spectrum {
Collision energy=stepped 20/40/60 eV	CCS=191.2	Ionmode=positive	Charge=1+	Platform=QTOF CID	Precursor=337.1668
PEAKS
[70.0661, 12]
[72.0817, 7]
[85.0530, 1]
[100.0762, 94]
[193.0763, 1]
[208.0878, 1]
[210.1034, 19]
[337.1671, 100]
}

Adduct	[M+H]+
Formula	C19H20N4O2
Groups	amide, tertiary amine, benzene ring, morpholine, pyrazole
Smiles	CN1CCOC(C(=O)Nc2ccc(-n3ncc4ccccc43)cc2)C1
